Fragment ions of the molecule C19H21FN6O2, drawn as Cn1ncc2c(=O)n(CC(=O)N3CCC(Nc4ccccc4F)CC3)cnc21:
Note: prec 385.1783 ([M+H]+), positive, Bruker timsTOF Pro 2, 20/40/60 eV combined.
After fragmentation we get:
"No.","m/z","Intensität","Zuordnung"
"1","84.0811","0.031","C5H10N+"
"2","133.0512","0.509","C6H5N4+"
"3","134.0415","0.077","C8H5FN+"
"4","163.0622","0.919",""
"5","191.0570","1.000","C8H7N4O2+"
"6","195.1298","0.134","C11H16FN2+"
"7","385.1781","0.056","C19H22FN6O2+"
